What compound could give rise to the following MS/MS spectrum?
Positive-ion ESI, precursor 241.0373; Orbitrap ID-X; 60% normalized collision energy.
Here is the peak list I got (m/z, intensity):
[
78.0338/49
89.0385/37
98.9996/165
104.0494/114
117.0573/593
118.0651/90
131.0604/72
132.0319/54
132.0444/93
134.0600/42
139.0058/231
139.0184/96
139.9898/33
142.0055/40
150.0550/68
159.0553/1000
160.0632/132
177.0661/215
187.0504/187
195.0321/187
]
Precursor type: [M+H]+
Detected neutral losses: CH2O2 (formic acid (or H2O + CO)) to 195.0321
Which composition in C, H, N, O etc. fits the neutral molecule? C10H9ClN2O3
Ring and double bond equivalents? 7
Give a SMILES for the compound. O=C(O)c1ccc(Cl)c(N2CCNC2=O)c1
